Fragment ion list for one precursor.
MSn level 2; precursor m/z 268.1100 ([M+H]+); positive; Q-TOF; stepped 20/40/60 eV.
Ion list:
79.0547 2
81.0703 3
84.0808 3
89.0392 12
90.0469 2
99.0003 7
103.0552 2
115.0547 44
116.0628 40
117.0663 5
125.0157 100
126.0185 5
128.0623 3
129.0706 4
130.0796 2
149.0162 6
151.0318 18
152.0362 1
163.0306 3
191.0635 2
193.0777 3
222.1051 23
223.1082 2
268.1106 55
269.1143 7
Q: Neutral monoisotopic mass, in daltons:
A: 267.1026
Q: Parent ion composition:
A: C14H19ClNO2+
Q: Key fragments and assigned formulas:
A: 125.0157 C7H6Cl+; 116.0628 C9H8+; 115.0547 C9H7+
Q: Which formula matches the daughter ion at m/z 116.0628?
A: C9H8+
Q: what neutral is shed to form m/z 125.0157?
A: C7H13NO2
Q: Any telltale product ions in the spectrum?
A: 125.0157 = chlorobenzyl
Q: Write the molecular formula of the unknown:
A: C14H18ClNO2
Q: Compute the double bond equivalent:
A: 6
Q: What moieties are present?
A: carboxylic acid, tertiary amine, benzene ring, aryl chloride
Q: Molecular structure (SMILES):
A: OC(=O)CN1CCCCCC1c1ccc(Cl)cc1
